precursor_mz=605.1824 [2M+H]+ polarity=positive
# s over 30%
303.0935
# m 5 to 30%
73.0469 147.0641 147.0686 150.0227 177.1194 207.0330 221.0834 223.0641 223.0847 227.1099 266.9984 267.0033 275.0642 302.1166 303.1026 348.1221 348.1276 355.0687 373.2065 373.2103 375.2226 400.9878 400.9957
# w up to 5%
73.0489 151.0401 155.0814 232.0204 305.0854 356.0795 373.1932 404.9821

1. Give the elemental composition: C11H18N4O2S2
2. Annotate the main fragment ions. 232.0204 C7H10N3O2S2+
3. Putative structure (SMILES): NS(=O)(=O)c1cnc(N2CCC(N3CCCC3)C2)s1
4. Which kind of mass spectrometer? Bruker timsTOF Pro 2
5. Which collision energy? stepped 20/40/60 eV
6. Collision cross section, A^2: 229.4
